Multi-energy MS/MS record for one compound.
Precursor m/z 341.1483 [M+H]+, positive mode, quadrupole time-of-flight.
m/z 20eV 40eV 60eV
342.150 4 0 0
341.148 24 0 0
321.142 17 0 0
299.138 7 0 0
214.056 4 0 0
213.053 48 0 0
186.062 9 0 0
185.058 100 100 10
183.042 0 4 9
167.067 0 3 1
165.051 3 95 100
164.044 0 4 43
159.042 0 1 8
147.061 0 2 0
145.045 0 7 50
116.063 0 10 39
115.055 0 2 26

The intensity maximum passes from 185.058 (C10H8F3+) at low energy to 165.051 (C10H7F2+) at high energy.
FRAGMENTS: 321.142 C17H19F2N2O2+; 213.053 C11H8F3O+; 185.058 C10H8F3+; 165.051 C10H7F2+
FORMULA: C17H19F3N2O2
SMILES: CC(=O)N1CCN(C(=O)C2(c3cccc(C(F)(F)F)c3)CC2)CC1
